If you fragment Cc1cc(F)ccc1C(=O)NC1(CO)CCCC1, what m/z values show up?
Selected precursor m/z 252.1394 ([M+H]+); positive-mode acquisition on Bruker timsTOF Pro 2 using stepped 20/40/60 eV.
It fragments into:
{"masses": [79.0551, 81.0711, 83.0303, 98.0972, 109.0455, 111.0616, 137.0403, 154.0669, 155.0509, 235.1133, 252.1401],
 "heights": [3, 13, 12, 3, 51, 7, 100, 30, 2, 3, 4]}
